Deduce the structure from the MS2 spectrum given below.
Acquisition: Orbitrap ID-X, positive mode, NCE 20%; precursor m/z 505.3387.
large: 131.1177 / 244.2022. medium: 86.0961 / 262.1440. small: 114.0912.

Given [M+H]+, one obtains M = 505.3387 - 1.0073 = 504.3314 Da.
Within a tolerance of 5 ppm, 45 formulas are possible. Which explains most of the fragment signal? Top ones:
C18H46FN8O5P +0.3 ppm, 100%
C27H44N4O5 +0.5 ppm, 100%
C20H44N10O3S -0.9 ppm, 97%
C25H46F2N4O2S +0.9 ppm, 100%
Tied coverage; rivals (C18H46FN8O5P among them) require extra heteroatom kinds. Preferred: C27H44N4O5, +0.5 ppm, RDBE 8.
What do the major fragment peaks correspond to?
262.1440 C15H20NO3+, loss of C12H25N3O2
244.2022 C12H26N3O2+, loss of C15H19NO3
131.1177 C6H15N2O+, loss of C21H30N2O4
114.0912 C6H12NO+, loss of C21H33N3O4
86.0961 C5H12N+, loss of C22H33N3O5; leucine/isoleucine immonium
Everything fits dihexa, C27H44N4O5, SMILES CCCCCC(=O)NC(Cc1ccc(O)cc1)C(=O)NC(C(=O)NCCCCCC(N)=O)C(C)CC.
A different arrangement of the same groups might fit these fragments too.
